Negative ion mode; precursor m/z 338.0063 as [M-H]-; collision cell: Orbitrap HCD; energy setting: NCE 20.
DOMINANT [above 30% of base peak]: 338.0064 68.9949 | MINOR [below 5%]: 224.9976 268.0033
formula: C13H7F6NOS
smiles: O=C(Nc1ccc(-c2ccccc2C(F)(F)F)s1)C(F)(F)F
